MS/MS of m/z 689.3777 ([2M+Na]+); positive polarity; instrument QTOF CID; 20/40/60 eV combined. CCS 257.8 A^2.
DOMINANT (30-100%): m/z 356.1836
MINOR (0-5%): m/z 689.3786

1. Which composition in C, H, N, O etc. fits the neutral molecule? C19H27NO4
2. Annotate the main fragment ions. 356.1836 C19H27NNaO4+
